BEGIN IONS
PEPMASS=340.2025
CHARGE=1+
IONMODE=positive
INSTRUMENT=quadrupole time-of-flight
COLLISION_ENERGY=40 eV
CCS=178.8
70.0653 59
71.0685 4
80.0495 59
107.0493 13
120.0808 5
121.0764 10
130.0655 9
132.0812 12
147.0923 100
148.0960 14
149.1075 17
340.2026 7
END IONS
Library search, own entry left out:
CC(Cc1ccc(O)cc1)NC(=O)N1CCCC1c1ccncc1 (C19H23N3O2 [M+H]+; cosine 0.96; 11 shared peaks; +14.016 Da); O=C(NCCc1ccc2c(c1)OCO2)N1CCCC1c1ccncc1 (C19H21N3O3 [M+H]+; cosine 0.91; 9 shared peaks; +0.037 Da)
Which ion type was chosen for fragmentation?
[M+H]+
What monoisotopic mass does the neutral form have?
339.1947
Possible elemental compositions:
C20H25N3O2 (+1.6 ppm), C17H29ClF3N (+3.4 ppm), C14H27F2N3O4 (-5.1 ppm), C17H29N3O2S (-8.3 ppm); 29 CHNOPSFCl formulas within 10 ppm
Formula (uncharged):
C20H25N3O2
Interpret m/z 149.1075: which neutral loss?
C11H13NO2
Any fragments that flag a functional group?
107.0493 = hydroxybenzyl, 70.0653 = pyrrolinium (proline/pyrrolidine immonium)
Structure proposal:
c1cc(CCC(C)NC(=O)N2CCCC2c2ccncc2)ccc1O
Assigned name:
N-[4-(4-hydroxyphenyl)butan-2-yl]-2-(pyridin-4-yl)pyrrolidine-1-carboxamide
